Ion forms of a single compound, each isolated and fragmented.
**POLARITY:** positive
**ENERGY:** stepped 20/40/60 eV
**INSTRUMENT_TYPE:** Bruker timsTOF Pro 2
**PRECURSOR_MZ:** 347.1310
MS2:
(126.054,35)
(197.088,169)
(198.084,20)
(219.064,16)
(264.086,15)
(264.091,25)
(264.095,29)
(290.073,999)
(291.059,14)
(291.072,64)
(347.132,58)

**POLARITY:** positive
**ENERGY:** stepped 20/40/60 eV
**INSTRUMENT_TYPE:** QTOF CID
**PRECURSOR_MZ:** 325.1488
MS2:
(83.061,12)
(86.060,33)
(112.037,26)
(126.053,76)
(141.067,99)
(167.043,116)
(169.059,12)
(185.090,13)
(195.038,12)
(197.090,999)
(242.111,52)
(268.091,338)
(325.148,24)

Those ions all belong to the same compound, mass 324.1418 from 347.1310 as [M+Na]+; 324.1415 from 325.1488 as [M+H]+.
What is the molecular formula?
C12H19F3N4O3
Peak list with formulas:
from the [M+H]+ precursor, 268.091 C9H13F3N3O3+; 242.111 C8H15F3N3O2+; 197.090 C7H12F3N2O+; 167.043 C5H6F3N2O+; 126.053 C4H7F3N+
In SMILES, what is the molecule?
CN(C)C(=O)CN(CC(=O)NC(=O)NC1CC1)CC(F)(F)F
